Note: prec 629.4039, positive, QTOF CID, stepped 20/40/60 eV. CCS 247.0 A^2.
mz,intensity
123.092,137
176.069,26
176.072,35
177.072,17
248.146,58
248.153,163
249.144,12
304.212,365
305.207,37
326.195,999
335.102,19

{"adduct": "[2M+Na]+", "precursor_ion": "C32H50N10NaO2+", "fragments": "326.195 C16H25N5NaO+; 248.153 C12H18N5O+; 123.092 C7H11N2+", "formula": "C16H25N5O", "smiles": "c1(C)cc(C(=O)NCCc2c(C)n[nH]c2C)nn1C(C)(C)C"}
